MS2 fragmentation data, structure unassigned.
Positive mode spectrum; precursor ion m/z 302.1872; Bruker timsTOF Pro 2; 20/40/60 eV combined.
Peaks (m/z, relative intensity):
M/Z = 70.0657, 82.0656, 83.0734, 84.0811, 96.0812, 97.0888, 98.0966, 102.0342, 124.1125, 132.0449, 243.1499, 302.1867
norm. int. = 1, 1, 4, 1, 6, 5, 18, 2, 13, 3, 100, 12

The [M+H]+ assignment implies a neutral mass of 302.1872 - 1.0073 = 301.1799 Da.
There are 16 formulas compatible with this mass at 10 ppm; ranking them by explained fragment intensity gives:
C17H23N3O2 +3.0 ppm, 100%
C12H24ClN7 +5.8 ppm, 97%
C10H20FN9O +8.1 ppm, 97%
C8H25FN7O2P +2.6 ppm, 84%
best_formula=C17H23N3O2 ppm_error=+3.0 rdbe=8
Major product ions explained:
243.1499 C15H19N2O+, loss of C2H5NO
132.0449 C8H6NO+, loss of C9H18N2O
124.1125 C8H14N+, loss of C9H10N2O2
98.0966 C6H12N+, loss of C11H12N2O2
97.0888 C6H11N+, loss of C11H13N2O2
96.0812 C6H10N+, loss of C11H14N2O2
83.0734 C5H9N+, loss of C12H15N2O2
Candidate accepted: N#Cc1cccc(OCCCN2CCCCC2CC(N)=O)c1, C17H23N3O2.
